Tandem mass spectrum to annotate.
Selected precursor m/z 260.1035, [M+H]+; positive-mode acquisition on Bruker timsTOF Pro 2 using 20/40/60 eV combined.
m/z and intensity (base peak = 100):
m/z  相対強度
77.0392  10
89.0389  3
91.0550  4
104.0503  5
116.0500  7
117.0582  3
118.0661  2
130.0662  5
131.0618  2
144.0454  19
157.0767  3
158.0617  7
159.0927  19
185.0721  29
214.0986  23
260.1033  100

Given [M+H]+, one obtains M = 260.1035 - 1.0073 = 259.0962 Da.
Mass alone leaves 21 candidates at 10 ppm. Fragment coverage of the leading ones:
C13H13N3O3 +2.1 ppm, 100%
C7H14N7O2P +6.0 ppm, 93%
C11H10FN7 -7.5 ppm, 61%
Fragments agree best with C13H13N3O3, which has 9 rings plus double bonds and a +2.1 ppm error.
Fragment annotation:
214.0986 C12H12N3O+, loss of formic acid (or H2O + CO) (CH2O2)
185.0721 C11H9N2O+, loss of glycine (C2H5NO2)
159.0927 C10H11N2+, loss of C3H3NO3
77.0392 C6H5+, loss of C7H9N3O3; phenyl
Structural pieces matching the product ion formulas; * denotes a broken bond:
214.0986 *CNC(=O)c1cn(-c2ccccc2)nc1C
185.0721 *C(=O)c1cn(-c2ccccc2)nc1C
159.0927 *c1cn(-c2ccccc2)nc1C
77.0392 *c1ccccc1
The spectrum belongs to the C13H13N3O3 compound Cc1nn(-c2ccccc2)cc1C(=O)NCC(=O)O.
